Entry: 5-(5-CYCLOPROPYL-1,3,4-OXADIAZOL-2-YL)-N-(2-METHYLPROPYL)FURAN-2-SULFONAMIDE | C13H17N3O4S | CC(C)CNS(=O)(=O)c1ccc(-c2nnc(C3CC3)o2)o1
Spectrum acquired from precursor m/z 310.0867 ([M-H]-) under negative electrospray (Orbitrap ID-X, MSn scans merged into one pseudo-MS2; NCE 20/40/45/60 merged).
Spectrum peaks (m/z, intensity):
M [5–30 %]:
41.998, 50.003, 63.995 [C4O-], 64.970 [HO2S-], 77.014 [C4HN2-], 109.041 [C5H5N2O-], 133.040 [C7H5N2O-], 189.054, 200.038 [C8H10NO3S-]
S [> 30 %]:
65.003 [C4HO-], 79.006 [C4HNO-], 310.086 [C13H16N3O4S-]
